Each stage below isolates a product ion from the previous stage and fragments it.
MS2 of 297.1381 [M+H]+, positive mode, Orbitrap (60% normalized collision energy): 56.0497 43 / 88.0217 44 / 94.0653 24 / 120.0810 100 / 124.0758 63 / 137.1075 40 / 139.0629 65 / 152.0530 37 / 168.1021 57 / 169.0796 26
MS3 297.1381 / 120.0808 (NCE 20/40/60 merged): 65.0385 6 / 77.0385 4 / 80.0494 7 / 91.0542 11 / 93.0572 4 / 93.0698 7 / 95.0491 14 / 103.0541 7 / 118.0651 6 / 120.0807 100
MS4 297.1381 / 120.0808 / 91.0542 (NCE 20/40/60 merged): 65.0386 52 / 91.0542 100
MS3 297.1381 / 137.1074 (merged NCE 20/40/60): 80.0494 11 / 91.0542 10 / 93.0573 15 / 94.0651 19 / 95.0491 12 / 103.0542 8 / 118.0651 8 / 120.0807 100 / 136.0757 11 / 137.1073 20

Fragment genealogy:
C13H21N4O2S+, minus C5H11N3O2S gives C8H10N+, minus CH3N gives C7H7+
C13H21N4O2S+, minus C5H8N2O2S gives C8H13N2+
Provide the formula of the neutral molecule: C13H20N4O2S. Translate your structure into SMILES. CCc1nsc(N2CCC3(CC2)CC(O)CNC3=O)n1.
